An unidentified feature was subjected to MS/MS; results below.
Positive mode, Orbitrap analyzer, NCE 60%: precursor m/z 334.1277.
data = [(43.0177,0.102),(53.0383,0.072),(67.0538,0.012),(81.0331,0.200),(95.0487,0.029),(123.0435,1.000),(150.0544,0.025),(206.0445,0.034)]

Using [M+H]+, the arithmetic 334.1277 - 1.0073 gives 333.1204 Da for M.
Q: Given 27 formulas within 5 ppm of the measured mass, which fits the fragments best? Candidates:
C12H20ClN5O4 +0.1 ppm, 98%
C15H21F2NO3S -1.8 ppm, 100%
C17H19NO6 -2.4 ppm, 100%
C10H19N7O4S -4.5 ppm, 100%
Coverage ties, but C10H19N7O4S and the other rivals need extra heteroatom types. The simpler C17H19NO6 is right (-2.4 ppm; RDBE 9).
Observed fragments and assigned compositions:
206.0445 C10H8NO4+, loss of C7H12O2
123.0435 C7H7O2+, loss of C10H13NO4
81.0331 C5H5O+, loss of C12H15NO5
53.0383 C4H5+, loss of C13H15NO6
43.0177 C2H3O+, loss of C15H17NO5
This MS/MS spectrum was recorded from c1(C(=O)Nc2cc(OC)c(OC)cc2C(=O)OC)cc(C)oc1C, which has the formula C17H19NO6.
